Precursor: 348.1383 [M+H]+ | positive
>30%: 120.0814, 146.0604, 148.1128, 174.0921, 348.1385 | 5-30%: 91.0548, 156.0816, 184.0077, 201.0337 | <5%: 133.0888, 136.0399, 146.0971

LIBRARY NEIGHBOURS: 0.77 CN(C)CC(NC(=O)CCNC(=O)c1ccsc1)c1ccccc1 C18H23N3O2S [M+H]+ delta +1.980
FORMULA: C17H21N3O3S
SMILES: Cc1ccc2c(c1)N(C(=O)c1[nH]c(C)c(S(N)(=O)=O)c1C)CCC2
NAME: 2,4-dimethyl-5-(7-methyl-1,2,3,4-tetrahydroquinoline-1-carbonyl)-1H-pyrrole-3-sulfonamide
INSTRUMENT: Bruker timsTOF Pro 2
COLLISION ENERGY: 20/40/60 eV combined
CCS: 181.9
